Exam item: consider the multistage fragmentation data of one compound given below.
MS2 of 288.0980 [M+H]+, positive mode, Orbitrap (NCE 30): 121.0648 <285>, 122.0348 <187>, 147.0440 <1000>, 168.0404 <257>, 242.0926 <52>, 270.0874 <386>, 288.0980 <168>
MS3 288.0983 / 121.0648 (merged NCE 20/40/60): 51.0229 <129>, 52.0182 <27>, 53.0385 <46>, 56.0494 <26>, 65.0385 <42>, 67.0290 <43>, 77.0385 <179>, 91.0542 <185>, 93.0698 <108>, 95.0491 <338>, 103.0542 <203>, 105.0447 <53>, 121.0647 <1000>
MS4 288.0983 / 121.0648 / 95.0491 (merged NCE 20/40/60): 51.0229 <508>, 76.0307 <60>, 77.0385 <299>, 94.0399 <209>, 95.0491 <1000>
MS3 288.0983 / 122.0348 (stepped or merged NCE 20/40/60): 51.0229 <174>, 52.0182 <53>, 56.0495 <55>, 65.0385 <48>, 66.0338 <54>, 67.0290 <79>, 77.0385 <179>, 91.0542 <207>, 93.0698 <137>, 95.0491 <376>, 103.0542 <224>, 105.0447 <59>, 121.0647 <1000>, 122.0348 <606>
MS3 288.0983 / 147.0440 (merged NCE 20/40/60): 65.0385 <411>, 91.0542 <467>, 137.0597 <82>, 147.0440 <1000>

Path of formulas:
C14H14N3O4+, minus C6H5N3O3 gives C8H9O+, minus C2H2 gives C6H7O+
C14H14N3O4+, minus C9H10O3 gives C5H4N3O+
C14H14N3O4+, minus C5H7N3O2 gives C9H7O2+
Formula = C14H13N3O4
Smiles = O=C(O)Cn1ccc(NC(=O)c2ccc3c(c2)CCO3)n1
